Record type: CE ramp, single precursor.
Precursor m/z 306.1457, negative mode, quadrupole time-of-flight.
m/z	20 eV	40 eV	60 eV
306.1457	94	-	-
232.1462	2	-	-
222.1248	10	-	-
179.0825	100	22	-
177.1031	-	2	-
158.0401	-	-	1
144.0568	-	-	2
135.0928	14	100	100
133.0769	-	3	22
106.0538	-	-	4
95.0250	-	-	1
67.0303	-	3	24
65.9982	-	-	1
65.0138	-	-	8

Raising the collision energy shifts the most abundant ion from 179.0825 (C9H11N2O2-) to 135.0928 (C8H11N2-).
adduct: [M-H]-
fragments: 179.0825 C9H11N2O2-, 135.0928 C8H11N2-, 133.0769 C8H9N2-, 67.0303 C3H3N2-
formula: C15H21N3O4
smiles: O=C(O)CC1CN(C(=O)c2ccn(C3CCCC3)n2)CCO1
name: 2-[4-(1-cyclopentyl-1H-pyrazole-3-carbonyl)morpholin-2-yl]acetic acid
